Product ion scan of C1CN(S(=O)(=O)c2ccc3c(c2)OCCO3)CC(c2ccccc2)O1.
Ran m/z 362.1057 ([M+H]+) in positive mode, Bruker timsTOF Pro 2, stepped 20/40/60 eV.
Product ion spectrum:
strong (>30%): 362.1062 [C18H20NO5S+] 199.0064 [C8H7O4S+] 163.0995 [C10H13NO+] 146.0968 [C10H12N+] 135.0444 [C8H7O2+] 132.0812 [C9H10N+] 130.0661 [C9H8N+] 117.0636 107.0132 [C6H3O2+]
medium (5-30%): 129.0700 [C10H9+] 105.0704 [C8H9+] 91.0548 [C7H7+]
